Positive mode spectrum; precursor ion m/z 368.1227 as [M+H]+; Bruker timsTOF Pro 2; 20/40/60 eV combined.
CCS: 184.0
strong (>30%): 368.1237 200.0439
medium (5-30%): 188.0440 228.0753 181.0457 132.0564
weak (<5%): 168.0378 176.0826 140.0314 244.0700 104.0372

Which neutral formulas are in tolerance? C9H23F2N5O4S2 (-1.4 ppm), C17H16F3N3O3 (+2.9 ppm), C23H17N3S (+3.0 ppm), C15H13F4N7 (-3.9 ppm), C14H25NO6S2 (+8.4 ppm); 103 CHNOPSFCl formulas within 10 ppm
Based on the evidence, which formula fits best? C17H16F3N3O3
Peak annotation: 228.0753 C10H9F3N3+, 200.0439 C8H5F3N3+, 188.0440 C7H5F3N3+
How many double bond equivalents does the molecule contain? 10
Known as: 1-(4-methoxyphenoxy)-3-[3-(trifluoromethyl)-1H-pyrazolo[4,3-c]pyridin-1-yl]propan-2-ol
2D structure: COc1ccc(OCC(O)Cn2nc(C(F)(F)F)c3cnccc32)cc1
